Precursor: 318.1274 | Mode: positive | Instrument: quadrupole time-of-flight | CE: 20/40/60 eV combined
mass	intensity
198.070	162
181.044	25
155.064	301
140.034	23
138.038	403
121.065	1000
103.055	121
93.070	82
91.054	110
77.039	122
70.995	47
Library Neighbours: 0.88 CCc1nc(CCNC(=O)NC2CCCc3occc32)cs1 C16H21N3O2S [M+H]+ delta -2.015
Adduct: [M+H]+
Neutral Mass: 317.1198
Formula: C16H19N3O2S
Smiles: N(Cc1csc(C2CC2)n1)C(=O)NC1CCCc2occc21
